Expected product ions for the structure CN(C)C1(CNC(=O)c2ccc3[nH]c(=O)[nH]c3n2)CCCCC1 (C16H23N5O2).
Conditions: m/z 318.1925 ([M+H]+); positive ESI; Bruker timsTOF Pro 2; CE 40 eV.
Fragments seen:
67.054 4 "C5H7+"
93.071 2 "C7H9+"
95.086 28 "C7H11+"
134.035 31 "C6H4N3O+"
162.030 100 "C7H4N3O2+"
179.057 7 "C7H7N4O2+"
CCS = 179.8
